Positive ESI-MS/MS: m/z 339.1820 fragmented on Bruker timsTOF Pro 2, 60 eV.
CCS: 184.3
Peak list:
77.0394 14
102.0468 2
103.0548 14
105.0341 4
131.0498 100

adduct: [M+H]+
formula: C19H22N4O2
fragments: 131.0498 C9H7O+, 103.0548 C8H7+, 77.0394 C6H5+
diagnostic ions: 77.0394 = phenyl
smiles: c1c(C2C(CNCc3cc4ccccc4o3)CC(=O)N2C)cnn1C
